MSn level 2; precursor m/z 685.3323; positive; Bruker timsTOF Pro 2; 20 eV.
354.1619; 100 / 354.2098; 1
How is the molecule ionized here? [2M+Na]+. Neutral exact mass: 331.1718. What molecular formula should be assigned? C18H25N3OS. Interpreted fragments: 354.1619 C18H25N3NaOS+.
